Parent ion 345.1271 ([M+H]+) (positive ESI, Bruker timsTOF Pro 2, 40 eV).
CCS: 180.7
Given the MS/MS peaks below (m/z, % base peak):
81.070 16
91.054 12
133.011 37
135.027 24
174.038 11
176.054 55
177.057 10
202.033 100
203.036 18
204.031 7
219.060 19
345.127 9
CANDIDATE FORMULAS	C9H22FN6O3PS (+0.7 ppm), C18H20N2O3S (+1.0 ppm), C14H19F2N4O2P (-4.5 ppm), C11H21FN2O9 (-9.5 ppm); 80 CHNOPSFCl formulas within 10 ppm
FORMULA	C18H20N2O3S
FRAGMENTS	219.060 C11H11N2OS+, 202.033 C11H8NOS+, 176.054 C10H10NS+, 174.038 C10H8NS+, 91.054 C7H7+, 81.070 C6H9+
SMILES	Cc1nc(-c2ccccc2)c(C(=O)NC2CCC(C(=O)O)CC2)s1
